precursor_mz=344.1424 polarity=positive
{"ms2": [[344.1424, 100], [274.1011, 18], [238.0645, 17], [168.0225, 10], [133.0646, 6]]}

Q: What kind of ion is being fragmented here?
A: [M+H]+
Q: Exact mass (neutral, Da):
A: 343.1354
Q: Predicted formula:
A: C18H21N3O2S
Q: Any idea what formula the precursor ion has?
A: C18H22N3O2S+
Q: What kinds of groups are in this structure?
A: amide, ketone, thioether, benzene ring
Q: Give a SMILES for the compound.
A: Cc1ccc(C(=O)CSc2ccc(NC(=O)C(C)C)nn2)c(C)c1
Q: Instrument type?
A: Orbitrap ID-X
Q: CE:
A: NCE 20%
